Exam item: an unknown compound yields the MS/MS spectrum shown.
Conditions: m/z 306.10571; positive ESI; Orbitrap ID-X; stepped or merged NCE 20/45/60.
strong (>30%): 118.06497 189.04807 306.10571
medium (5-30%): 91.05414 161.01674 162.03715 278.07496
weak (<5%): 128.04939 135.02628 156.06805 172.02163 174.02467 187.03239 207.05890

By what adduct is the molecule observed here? [M+H]+
Provide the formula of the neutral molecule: C18H15N3S
Present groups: nitrile; benzene ring; indole; thiophene
Proposed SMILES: N#Cc1c(N=Cc2c[nH]c3ccccc23)sc2c1CCCC2
